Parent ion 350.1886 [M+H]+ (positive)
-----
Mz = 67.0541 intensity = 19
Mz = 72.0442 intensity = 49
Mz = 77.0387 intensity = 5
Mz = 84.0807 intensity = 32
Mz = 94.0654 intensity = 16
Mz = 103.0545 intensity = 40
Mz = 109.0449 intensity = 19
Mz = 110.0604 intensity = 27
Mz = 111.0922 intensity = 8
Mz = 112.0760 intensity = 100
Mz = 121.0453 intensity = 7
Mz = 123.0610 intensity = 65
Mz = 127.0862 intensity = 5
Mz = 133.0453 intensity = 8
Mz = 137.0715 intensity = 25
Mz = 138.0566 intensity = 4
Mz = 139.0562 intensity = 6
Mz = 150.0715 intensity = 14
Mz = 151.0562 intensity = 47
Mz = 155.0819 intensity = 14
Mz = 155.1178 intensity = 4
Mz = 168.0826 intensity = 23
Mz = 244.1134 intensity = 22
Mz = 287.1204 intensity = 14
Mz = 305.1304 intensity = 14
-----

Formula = C18H24FN3O3
Precursor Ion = C18H25FN3O3+
Fragments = 123.0610 C8H8F+; 112.0760 C6H10NO+; 72.0442 C3H6NO+
Rdbe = 8
Smiles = CN(C)C(=O)N1CCC(C(=O)NC2(c3ccccc3F)COC2)CC1
Name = N4-[3-(2-fluorophenyl)oxetan-3-yl]-N1,N1-dimethylpiperidine-1,4-dicarboxamide
Instrument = Bruker timsTOF Pro 2
Collision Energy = 40 eV
Ccs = 178.8
